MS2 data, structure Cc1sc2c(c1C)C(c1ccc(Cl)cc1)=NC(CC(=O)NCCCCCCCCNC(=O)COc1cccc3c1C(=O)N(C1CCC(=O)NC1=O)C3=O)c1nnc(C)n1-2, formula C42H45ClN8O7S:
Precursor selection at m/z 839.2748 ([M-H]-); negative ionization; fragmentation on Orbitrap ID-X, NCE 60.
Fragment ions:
<peaks>
135.0273 / 0.10
147.0086 / 0.17 = C8H3O3-
162.0195 / 0.43 = C8H4NO3-
174.0194 / 0.11 = C9H4NO3-
176.0350 / 1.00 = C9H6NO3-
186.0557 / 0.07
188.0349 / 0.48
201.0301 / 0.09
202.0142 / 0.29
202.0504 / 0.20
230.0452 / 0.60
273.0507 / 0.28
285.0244 / 0.09
339.0461 / 0.12
340.0538 / 0.11
353.0621 / 0.07
</peaks>
